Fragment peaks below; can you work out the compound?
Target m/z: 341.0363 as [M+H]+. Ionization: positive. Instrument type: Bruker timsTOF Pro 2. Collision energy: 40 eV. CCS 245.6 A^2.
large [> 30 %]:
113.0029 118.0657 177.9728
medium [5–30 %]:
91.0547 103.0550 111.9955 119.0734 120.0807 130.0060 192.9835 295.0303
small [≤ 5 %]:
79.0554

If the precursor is [M+H]+, then M = 341.0363 - 1.0073 = 340.0290 Da.
Taking C14H13ClN2O4S from the 134 candidates at 10 ppm (+1.7 ppm error, RDBE 9).
Peak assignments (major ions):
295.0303 C13H12ClN2O2S+, loss of formic acid (or H2O + CO) (CH2O2)
192.9835 C5H6ClN2O2S+, loss of C9H8O2
177.9728 C5H5ClNO2S+, loss of C9H9NO2
120.0807 C8H10N+, loss of C6H4ClNO4S; phenylalanine immonium
119.0734 C8H9N+, loss of C6H5ClNO4S
118.0657 C8H8N+, loss of C6H6ClNO4S
111.9955 C5H3ClN+, loss of C9H11NO4S
103.0550 C8H7+, loss of C6H7ClN2O4S
91.0547 C7H7+, loss of C7H7ClN2O4S; benzyl/tropylium
Pieces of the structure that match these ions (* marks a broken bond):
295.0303 *C(Cc1ccccc1)NS(=O)(=O)c1cncc(Cl)c1
192.9835 *NS(=O)(=O)c1cncc(Cl)c1
177.9728 *S(=O)(=O)c1cncc(Cl)c1
120.0807 *NC(*)Cc1ccccc1
This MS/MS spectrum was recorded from O=C(O)C(Cc1ccccc1)NS(=O)(=O)c1cncc(Cl)c1, which has the formula C14H13ClN2O4S.
